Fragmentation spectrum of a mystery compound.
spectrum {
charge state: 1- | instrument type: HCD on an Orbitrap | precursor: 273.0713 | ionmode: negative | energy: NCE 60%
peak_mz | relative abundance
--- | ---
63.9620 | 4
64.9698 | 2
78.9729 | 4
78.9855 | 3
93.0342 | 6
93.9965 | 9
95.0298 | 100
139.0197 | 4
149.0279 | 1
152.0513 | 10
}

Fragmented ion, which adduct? [M-H]-
Which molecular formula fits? C11H15FN2O3S
Annotated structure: CN(CCNS(C)(=O)=O)C(=O)c1ccc(F)cc1
